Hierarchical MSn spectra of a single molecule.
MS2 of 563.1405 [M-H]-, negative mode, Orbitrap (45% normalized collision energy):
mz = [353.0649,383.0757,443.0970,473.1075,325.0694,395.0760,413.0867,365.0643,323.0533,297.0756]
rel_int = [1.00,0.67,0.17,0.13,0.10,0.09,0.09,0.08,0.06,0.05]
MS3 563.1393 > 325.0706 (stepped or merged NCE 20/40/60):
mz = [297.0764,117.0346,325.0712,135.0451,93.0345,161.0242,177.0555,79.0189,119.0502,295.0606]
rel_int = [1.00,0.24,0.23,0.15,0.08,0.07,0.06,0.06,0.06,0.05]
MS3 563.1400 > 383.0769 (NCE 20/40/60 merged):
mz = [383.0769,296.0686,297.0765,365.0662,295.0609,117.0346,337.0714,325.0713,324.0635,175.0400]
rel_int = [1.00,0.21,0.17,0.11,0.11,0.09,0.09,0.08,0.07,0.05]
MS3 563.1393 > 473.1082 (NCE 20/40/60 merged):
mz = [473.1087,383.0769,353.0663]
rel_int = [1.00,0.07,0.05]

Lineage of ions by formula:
C26H27O14- -(C8H14O8)-> C18H13O6-
C26H27O14- -(C6H12O6)-> C20H15O8-
C26H27O14- -(C3H6O3)-> C23H21O11-
Formula	C26H28O14
Np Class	Shikimates and Phenylpropanoids / Flavonoids / Flavones
Name	Schaftoside
Smiles	O=c1cc(-c2ccc(O)cc2)oc2c(C3OCC(O)C(O)C3O)c(O)c(C3OC(CO)C(O)C(O)C3O)c(O)c12
Reported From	Passiflora incarnata, Vitex polygama, Vitex lucens, Viola philippica, among others
